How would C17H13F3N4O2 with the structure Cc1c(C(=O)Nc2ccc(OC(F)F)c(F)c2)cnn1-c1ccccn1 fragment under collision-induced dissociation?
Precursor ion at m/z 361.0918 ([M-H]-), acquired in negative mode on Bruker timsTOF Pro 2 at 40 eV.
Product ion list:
strong (>30%): 93.045 [C5H5N2-] 125.028 158.072 [C9H8N3-] 176.033 [C7H5F3NO-]
medium (5-30%): 117.046 136.020 [C7H3FNO-]
weak (<5%): 108.025 [C6H3FN-] 156.026 [C7H4F2NO-] 184.051 [C10H6N3O-] 202.054 253.059
Collision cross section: 183.9
